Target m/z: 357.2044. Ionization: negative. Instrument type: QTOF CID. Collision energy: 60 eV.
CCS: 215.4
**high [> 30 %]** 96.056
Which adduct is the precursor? [M-H]-
Exact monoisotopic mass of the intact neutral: 358.2117
Composition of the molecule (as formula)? C18H26N6O2
Fragment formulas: 96.056 C4H6N3-
Predicted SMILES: Cc1noc(C2CCN(C(=O)Nc3nn(C4CCCCC4)cc3C)C2)n1
